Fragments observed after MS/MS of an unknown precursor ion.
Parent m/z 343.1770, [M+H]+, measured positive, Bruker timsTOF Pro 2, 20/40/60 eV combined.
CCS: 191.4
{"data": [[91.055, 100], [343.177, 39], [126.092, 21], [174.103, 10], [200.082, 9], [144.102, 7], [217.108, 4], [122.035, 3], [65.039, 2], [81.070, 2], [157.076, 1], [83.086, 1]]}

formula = C18H22N4O3
smiles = O=C(Nc1cnn(Cc2ccccc2)c1)NC1CCC(C(=O)O)CC1
name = 4-{[(1-benzyl-1H-pyrazol-4-yl)carbamoyl]amino}cyclohexane-1-carboxylic acid
